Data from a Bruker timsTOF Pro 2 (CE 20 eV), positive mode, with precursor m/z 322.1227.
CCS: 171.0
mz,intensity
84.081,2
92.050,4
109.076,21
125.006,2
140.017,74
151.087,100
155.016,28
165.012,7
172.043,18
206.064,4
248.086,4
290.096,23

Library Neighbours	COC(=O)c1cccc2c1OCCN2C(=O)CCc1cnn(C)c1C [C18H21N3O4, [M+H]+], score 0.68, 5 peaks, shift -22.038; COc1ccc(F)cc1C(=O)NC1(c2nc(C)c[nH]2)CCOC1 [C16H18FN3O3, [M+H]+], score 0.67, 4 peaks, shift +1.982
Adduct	[M+H]+
Candidate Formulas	C15H19N3O3S (+2.2 ppm), C12H18ClF2N5O (-4.3 ppm), C7H15F4N7O3 (-5.7 ppm); 53 CHNOPSFCl formulas within 10 ppm
Formula	C15H19N3O3S
Fragments	155.016 C7H7O2S+, 151.087 C8H11N2O+, 140.017 C6H6NOS+
Rdbe	8
Smiles	COCc1ccsc1C(=O)NC(C)(c1noc(C)n1)C1CC1
Name	N-[1-cyclopropyl-1-(5-methyl-1,2,4-oxadiazol-3-yl)ethyl]-3-(methoxymethyl)thiophene-2-carboxamide
